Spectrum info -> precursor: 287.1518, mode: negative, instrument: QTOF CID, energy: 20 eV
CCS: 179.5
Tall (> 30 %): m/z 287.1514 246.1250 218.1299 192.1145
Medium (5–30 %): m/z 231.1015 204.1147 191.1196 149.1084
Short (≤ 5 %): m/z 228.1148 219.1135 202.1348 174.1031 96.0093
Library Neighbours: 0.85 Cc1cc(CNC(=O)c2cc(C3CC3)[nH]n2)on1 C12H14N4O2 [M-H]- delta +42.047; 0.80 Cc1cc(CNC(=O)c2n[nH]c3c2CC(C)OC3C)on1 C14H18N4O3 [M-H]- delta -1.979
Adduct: [M-H]-
Candidate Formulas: C7H22ClFN8O (+0.6 ppm), C15H20N4O2 (+1.6 ppm), C10H21ClN8 (+4.5 ppm), C10H20F4N4O (+6.1 ppm); 14 CHNOPSFCl formulas within 10 ppm
Formula: C15H20N4O2
Fragments: 246.1250 C13H16N3O2-, 231.1015 C12H13N3O2-, 192.1145 C10H14N3O-
Smiles: C(NC(=O)c1cc(C2CCCCC2)n[nH]1)c1cc(C)no1
